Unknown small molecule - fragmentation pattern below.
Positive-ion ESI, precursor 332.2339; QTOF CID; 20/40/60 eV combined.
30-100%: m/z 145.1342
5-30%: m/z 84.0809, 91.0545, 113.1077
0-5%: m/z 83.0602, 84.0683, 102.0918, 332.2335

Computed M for [M+H]+: 332.2339 - 1.0073 = 331.2266
Within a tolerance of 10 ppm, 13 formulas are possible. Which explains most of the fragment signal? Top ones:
C12H29N9S -0.1 ppm, 100%
C19H29N3O2 +2.0 ppm, 100%
C14H30ClN7 +4.5 ppm, 94%
C12H26FN9O +6.6 ppm, 100%
C14H27F2N7 -9.0 ppm, 100%
C19H29N3O2 or C12H29N9S? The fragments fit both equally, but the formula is C19H29N3O2 (+2.0 ppm, RDBE 7).
Peak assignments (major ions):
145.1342 C7H17N2O+, loss of C12H13NO
113.1077 C6H13N2+, loss of C13H17NO2
102.0918 C5H12NO+, loss of C14H18N2O
91.0545 C7H7+, loss of C12H23N3O2; benzyl/tropylium
84.0809 C5H10N+, loss of C14H20N2O2
Our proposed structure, COCCN1CCN(C(=O)NC(Cc2ccccc2)C2CC2)CC1, matches the formula C19H29N3O2.
Record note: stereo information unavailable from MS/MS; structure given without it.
